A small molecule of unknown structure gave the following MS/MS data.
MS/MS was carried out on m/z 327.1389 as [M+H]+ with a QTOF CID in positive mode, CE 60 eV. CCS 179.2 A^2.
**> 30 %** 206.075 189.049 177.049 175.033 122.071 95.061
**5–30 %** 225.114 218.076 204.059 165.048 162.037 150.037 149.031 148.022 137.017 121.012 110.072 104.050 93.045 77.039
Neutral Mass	326.1314
Precursor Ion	C16H19N6S+
Formula	C16H18N6S
Rdbe	11
Groups	aniline nitrogen; thiophene; pyrazole; pyrimidine
Smiles	Cc1nc(N2Cc3c(N)nn(C)c3C2)c2c3c(sc2n1)CCC3
